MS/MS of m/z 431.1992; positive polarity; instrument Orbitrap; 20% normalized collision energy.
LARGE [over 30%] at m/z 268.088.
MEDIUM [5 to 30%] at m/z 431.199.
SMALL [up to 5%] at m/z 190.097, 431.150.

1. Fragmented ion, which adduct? [M+H]+
2. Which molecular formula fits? C24H23FN6O
3. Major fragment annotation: 268.088 C15H11FN3O+
4. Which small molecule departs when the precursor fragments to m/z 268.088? C9H13N3
5. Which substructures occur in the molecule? amide; benzene ring; pyridine; piperazine; pyrazole; aryl fluoride
6. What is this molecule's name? 1-[1-(4-FLUOROPHENYL)-3-METHYL-5-(1H-PYRROL-1-YL)-1H-PYRAZOLE-4-CARBONYL]-4-(PYRIDIN-2-YL)PIPERAZINE
7. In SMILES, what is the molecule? C1CN(c2ccccn2)CCN1C(=O)c1c(C)nn(-c2ccc(F)cc2)c1-n1cccc1
